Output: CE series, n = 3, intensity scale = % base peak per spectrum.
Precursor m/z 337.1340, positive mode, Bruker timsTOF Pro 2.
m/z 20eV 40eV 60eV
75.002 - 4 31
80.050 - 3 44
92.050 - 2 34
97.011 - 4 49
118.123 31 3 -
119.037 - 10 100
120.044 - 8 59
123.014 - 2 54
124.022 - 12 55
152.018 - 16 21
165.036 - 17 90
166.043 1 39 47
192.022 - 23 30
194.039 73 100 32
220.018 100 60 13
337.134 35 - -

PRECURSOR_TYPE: [M+H]+
Annotate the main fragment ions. 220.018 C9H6N3O2S+, 194.039 C8H8N3OS+, 192.022 C8H6N3OS+, 166.043 C7H8N3S+, 118.123 C6H16NO+, 92.050 C6H6N+, 80.050 C5H6N+
From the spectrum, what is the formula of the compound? C15H20N4O3S
Elucidated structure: CC(C)(C)C(CO)NC(=O)Nc1nnc(C=Cc2ccco2)s1
Compound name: 1-{5-[2-(furan-2-yl)ethenyl]-1,3,4-thiadiazol-2-yl}-3-[(2S)-1-hydroxy-3,3-dimethylbutan-2-yl]urea
